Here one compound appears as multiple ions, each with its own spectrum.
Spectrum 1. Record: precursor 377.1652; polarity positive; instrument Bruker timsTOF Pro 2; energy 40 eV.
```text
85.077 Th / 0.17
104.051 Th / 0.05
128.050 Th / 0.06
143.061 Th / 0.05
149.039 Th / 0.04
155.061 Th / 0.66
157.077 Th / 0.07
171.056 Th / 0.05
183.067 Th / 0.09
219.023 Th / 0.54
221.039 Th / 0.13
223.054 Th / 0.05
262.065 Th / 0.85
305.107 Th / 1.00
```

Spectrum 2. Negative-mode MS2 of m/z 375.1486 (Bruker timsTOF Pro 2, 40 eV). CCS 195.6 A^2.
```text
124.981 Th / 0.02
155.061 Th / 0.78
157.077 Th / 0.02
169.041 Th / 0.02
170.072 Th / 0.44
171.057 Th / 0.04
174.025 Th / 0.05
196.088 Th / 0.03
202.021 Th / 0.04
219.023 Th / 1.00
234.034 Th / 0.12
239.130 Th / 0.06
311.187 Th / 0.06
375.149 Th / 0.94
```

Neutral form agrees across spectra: 376.1579 from 377.1652 as [M+H]+; 376.1559 from 375.1486 as [M-H]-.
Q: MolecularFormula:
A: C18H24N4O3S
Q: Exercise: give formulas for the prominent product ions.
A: from the [M-H]- precursor, 234.034 C10H8N3O2S-; 219.023 C10H7N2O2S-; 202.021 C10H6N2OS-; 155.061 C10H7N2-
Q: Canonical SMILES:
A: CC1(C)COCCN1CCNS(=O)(=O)c1cnc(-c2ccccc2)nc1
Q: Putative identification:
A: N-[2-(3,3-dimethylmorpholin-4-yl)ethyl]-2-phenylpyrimidine-5-sulfonamide
